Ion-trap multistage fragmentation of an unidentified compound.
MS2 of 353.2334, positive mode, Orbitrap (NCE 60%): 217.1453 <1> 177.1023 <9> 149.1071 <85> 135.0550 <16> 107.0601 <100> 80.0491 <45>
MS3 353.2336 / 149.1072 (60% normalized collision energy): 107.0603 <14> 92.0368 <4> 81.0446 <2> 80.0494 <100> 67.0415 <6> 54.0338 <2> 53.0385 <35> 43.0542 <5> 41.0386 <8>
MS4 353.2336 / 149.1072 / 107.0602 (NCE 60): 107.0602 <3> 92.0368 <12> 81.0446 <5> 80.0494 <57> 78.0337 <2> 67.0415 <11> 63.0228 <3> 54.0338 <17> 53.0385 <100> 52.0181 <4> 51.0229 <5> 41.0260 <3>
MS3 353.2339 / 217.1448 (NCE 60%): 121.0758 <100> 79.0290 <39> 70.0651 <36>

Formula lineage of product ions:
C21H29N4O+, minus C12H16N2O gives C9H13N2+, minus C3H6 gives C6H7N2+
C21H29N4O+, minus C9H12O gives C12H17N4+
Adduct: [M+H]+
Formula: C21H28N4O
Smiles: CCCn1ncc(C(=O)NCC2CCN(c3ccccc3)C2)c1C1CC1
